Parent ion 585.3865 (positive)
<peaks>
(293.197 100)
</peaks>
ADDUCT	[2M+H]+
FORMULA	C15H24N4O2
INSTRUMENT	Bruker timsTOF Pro 2
COLLISION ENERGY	20 eV
CCS	243.7
